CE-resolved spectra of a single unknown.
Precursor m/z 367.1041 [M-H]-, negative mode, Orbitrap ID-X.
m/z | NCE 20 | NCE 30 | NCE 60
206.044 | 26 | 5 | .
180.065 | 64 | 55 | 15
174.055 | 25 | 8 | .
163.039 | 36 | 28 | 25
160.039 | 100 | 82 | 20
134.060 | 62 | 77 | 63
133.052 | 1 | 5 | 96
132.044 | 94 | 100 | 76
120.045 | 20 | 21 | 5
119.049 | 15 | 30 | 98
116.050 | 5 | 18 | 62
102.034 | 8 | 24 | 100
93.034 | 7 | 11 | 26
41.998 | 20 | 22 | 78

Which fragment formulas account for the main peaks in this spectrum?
134.060 C8H8NO-; 132.044 C8H6NO-; 119.049 C8H7O-; 116.050 C8H6N-; 93.034 C6H5O-; 41.998 CNO-
What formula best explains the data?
C18H16N4O5
Best-matching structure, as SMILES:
O=C(Cn1nnc2ccccc2c1=O)NC(Cc1ccc(O)cc1)C(=O)O
